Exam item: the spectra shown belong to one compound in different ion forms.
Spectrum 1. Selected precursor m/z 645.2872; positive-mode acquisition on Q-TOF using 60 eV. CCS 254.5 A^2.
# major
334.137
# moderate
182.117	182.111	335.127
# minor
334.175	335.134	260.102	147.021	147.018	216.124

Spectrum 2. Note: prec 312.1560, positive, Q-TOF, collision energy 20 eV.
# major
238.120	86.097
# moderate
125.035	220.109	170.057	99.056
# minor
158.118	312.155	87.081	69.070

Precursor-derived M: 311.1490 from 645.2872 as [2M+Na]+, 311.1487 from 312.1560 as [M+H]+.
Deduce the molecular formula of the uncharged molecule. C14H21N3O5. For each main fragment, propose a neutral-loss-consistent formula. from the [M+H]+ precursor, 238.120 C11H16N3O3+; 220.109 C11H14N3O2+; 170.057 C6H8N3O3+; 125.035 C5H5N2O2+; 86.097 C5H12N+. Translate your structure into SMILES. CCOC(=O)C(C)(NC(=O)C(=O)Nc1cc(C)on1)C(C)C.
